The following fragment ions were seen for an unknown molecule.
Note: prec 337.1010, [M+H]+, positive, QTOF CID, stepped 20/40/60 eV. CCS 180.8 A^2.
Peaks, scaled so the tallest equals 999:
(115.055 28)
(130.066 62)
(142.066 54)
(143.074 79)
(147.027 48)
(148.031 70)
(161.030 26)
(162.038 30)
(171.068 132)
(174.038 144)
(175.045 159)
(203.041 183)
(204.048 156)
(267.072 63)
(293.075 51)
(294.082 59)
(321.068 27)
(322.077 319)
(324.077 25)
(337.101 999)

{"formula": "C19H16N2O2S", "smiles": "COc1ccccc1-c1nc(-c2ccc3c(c2)CCC(=O)N3)cs1"}
